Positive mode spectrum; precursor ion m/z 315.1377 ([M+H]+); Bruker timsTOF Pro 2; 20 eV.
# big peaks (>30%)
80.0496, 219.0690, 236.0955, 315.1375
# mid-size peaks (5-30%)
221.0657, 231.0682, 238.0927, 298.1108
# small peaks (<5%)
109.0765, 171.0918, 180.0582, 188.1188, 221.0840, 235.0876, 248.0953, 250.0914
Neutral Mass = 314.1298
Formula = C17H19ClN4
Rdbe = 10
Smiles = CC(C)c1c(NCc2cc[nH]c2)cnn1-c1ccccc1Cl
